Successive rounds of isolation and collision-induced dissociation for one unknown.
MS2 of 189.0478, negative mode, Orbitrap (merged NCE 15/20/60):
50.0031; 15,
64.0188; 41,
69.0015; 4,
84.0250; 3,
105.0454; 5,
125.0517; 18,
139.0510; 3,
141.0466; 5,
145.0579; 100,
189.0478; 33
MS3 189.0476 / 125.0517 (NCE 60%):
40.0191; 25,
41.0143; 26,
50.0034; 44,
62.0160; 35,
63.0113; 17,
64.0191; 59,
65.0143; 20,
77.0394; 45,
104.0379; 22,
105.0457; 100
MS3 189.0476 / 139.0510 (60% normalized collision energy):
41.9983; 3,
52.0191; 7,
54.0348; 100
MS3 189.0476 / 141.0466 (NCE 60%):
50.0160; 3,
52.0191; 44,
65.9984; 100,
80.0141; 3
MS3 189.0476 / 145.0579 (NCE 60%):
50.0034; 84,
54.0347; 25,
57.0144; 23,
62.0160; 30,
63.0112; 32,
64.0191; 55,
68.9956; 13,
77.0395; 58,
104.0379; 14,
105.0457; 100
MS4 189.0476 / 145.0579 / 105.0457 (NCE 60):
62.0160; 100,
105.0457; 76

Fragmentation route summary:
C7H7F2N2O2-, minus CHFO2 gives C6H6FN2-
C7H7F2N2O2-, minus CF2 gives C6H7N2O2-
C7H7F2N2O2-, minus CHFO gives C6H6FN2O-
C7H7F2N2O2-, minus CO2 gives C6H7F2N2-, minus F2H2 gives C6H5N2-
1. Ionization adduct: [M-H]-
2. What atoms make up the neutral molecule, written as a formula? C7H8F2N2O2
3. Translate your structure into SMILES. Cc1nn(C)c(C(F)F)c1C(=O)O
